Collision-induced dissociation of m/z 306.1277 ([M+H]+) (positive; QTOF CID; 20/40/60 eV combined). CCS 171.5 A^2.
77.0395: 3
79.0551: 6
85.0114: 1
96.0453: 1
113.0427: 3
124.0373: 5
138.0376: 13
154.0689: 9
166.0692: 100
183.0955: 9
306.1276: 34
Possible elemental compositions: C15H19N3O2S (+2.1 ppm), C12H18ClF2N5 (-4.8 ppm), C12H21Cl2N5 (+9.9 ppm); 40 CHNOPSFCl formulas within 10 ppm. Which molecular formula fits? C15H19N3O2S. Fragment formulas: 183.0955 C9H15N2S+, 166.0692 C9H12NS+, 154.0689 C8H12NS+, 138.0376 C7H8NS+. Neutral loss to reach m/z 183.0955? C6H5NO2. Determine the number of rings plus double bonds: 8. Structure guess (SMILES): Cc1cc(CC(=O)NCCc2nc3c(s2)CCCC3)no1.
